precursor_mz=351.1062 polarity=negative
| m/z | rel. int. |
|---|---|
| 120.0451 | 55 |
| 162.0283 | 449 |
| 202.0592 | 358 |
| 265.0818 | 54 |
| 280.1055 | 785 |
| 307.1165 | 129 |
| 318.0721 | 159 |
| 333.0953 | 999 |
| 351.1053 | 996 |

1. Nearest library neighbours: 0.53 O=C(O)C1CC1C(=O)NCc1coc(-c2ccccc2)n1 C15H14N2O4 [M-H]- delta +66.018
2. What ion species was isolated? [M-H]-
3. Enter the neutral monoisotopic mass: 352.1147
4. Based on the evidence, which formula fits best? C16H15F3N4O2
5. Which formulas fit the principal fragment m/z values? 333.0953 C16H12F3N4O-, 318.0721 C15H9F3N4O-, 307.1165 C15H14F3N4-, 280.1055 C14H13F3N3-, 202.0592 C8H7F3N3-, 162.0283 C5H3F3N3-, 120.0451 C7H6NO-
6. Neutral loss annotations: H2O (water) to 333.0953
7. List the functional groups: amide, benzene ring, trifluoromethyl
8. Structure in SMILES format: CC1(C)c2cccc(C(=O)NO)c2CN1c1cnc(C(F)(F)F)cn1
9. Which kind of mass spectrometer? Orbitrap ID-X
10. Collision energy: NCE 20
